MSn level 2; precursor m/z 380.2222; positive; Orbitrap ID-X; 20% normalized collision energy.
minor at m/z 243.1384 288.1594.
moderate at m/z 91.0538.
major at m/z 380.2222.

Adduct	[M+H]+
Formula	C24H29NO3
Fragments	91.0538 C7H7+
Diagnostic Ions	91.0538 = benzyl/tropylium
Rdbe	11
Smiles	COc1cc2c(cc1OC)C(=O)C(CC1CCN(Cc3ccccc3)CC1)C2
Name	donepezil
